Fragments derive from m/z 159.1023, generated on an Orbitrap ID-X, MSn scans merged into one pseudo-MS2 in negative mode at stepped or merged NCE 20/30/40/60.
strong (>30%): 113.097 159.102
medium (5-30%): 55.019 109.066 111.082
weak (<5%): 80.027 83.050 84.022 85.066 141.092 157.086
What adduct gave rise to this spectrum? [M-H]-. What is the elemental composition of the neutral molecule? C8H16O3. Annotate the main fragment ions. 113.097 C7H13O-, 111.082 C7H11O-, 109.066 C7H9O-, 55.019 C3H3O-. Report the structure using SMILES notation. CCCCCCC(O)C(=O)O. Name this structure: 2-HYDROXYOCTANOIC ACID.
